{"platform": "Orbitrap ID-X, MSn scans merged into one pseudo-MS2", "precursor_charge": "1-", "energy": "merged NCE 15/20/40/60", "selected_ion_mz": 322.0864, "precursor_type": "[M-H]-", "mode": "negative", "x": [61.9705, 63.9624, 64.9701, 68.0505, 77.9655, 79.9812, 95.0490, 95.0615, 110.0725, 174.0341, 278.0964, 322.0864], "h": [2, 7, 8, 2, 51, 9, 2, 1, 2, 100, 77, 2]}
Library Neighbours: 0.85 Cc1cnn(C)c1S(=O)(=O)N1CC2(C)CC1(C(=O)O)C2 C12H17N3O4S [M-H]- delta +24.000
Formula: C14H17N3O4S
Fragments: 278.0964 C13H16N3O2S-; 174.0341 C5H8N3O2S-; 77.9655 NO2S-
Neutral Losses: CO2 (carbon dioxide) to 278.0964
Smiles: Cc1cnn(C)c1S(=O)(=O)NCc1ccccc1CC(=O)O
